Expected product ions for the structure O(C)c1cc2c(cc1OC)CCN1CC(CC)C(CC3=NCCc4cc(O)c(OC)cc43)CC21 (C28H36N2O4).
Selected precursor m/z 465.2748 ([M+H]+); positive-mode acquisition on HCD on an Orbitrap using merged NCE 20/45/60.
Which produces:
272.165=999 "C17H22NO2+" | 465.275=580 "C28H37N2O4+" | 274.180=326 "C17H24NO2+" | 258.149=193 "C16H20NO2+" | 256.133=142 "C16H18NO2+" | 242.118=137 "C15H16NO2+" | 257.141=79 "C16H19NO2+" | 192.102=78 "C11H14NO2+"
